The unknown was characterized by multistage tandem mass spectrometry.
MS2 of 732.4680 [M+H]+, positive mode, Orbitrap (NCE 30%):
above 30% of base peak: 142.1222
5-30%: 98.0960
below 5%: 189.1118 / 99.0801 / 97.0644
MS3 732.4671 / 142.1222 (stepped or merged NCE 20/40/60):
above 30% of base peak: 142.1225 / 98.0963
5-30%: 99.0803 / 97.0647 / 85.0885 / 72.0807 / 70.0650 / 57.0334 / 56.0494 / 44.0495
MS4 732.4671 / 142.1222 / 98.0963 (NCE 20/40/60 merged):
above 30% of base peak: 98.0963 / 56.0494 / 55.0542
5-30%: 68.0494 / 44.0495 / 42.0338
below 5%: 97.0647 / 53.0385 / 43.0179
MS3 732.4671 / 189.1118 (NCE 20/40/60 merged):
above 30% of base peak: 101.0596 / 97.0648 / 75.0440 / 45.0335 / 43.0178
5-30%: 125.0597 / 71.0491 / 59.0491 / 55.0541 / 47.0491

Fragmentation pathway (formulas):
C41H66NO10+, minus C33H50O9 gives C8H16NO+, minus C2H4O gives C6H12N+
C41H66NO10+, minus C32H49NO6 gives C9H17O4+
Q: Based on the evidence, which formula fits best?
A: C41H65NO10
Q: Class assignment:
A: Organic oxygen compounds > Organooxygen compounds
Q: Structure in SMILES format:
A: C12=CC3C(C=CC4CC(OC5OC(C)C(OC)C(OC)C5OC)CC43)C1CC(=O)OC(CC)CCCC(OC1CCC(N(C)C)C(C)O1)C(C)C2=O
Q: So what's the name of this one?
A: Spinosyn A
